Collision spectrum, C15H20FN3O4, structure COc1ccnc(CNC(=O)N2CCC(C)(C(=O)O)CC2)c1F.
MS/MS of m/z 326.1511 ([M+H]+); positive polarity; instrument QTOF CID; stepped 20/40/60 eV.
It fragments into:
<mz_values>78.0344 98.0969 106.0294 126.0919 140.0513 144.1027 183.0571 326.1520</mz_values>
<intensity_values>2.7 5.1 3.6 2.2 69.4 26.5 100.0 5.8</intensity_values>
<annotation>"C5H4N+" "C6H12N+" "" "C7H12NO+" "C7H7FNO+" "C7H14NO2+" "C8H8FN2O2+" "C15H21FN3O4+"</annotation>
